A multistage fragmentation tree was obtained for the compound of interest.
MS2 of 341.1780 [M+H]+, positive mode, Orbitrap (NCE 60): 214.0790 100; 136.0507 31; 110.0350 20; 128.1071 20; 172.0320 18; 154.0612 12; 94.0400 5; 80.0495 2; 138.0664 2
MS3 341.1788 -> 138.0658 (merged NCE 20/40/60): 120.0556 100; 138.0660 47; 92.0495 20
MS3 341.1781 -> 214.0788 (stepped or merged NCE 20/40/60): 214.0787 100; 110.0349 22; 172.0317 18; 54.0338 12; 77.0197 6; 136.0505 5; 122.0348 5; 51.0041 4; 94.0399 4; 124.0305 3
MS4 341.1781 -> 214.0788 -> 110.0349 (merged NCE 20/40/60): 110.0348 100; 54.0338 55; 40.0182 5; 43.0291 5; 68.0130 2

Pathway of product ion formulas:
C16H23F2N4O2+ -(C10H15F2NO)-> C6H8N3O+
C16H23F2N4O2+ -(C7H13NO)-> C9H10F2N3O+ -(C5H6F2)-> C4H4N3O+
1. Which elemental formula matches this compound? C16H22F2N4O2
2. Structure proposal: C1CCC2OCCN(C(=O)c3cnn4c3NC(C)CC4C(F)F)C12
